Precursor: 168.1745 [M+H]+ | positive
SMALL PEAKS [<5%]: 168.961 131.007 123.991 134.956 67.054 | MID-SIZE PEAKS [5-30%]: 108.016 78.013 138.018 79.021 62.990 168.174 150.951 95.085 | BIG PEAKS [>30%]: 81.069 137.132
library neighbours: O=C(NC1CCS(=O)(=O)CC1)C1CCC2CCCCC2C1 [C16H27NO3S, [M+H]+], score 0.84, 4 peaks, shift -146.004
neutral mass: 167.1674
formula: C11H21N
name: N,2,3,3-tetramethylbicyclo[2.2.1]heptan-2-amine
smiles: CNC1(C)C2CCC(C2)C1(C)C
reported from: Wettsteinia inversa
instrument: Orbitrap ID-X
collision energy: NCE 20%
